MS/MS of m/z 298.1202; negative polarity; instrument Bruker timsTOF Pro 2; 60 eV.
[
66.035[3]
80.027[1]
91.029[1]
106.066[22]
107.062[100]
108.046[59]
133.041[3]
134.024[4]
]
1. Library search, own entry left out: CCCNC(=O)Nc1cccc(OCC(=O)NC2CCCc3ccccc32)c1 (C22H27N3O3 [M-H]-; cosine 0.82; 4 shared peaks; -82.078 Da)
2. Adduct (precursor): [M-H]-
3. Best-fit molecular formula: C16H17N3O3
4. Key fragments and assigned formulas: 134.024 C7H4NO2-; 133.041 C7H5N2O-; 108.046 C6H6NO-; 107.062 C6H7N2-; 106.066 C7H8N-
5. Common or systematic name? N-[3-(carbamoylmethoxy)phenyl]-2-cyclopropyl-1H-pyrrole-3-carboxamide
6. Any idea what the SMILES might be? NC(=O)COc1cccc(NC(=O)c2cc[nH]c2C2CC2)c1
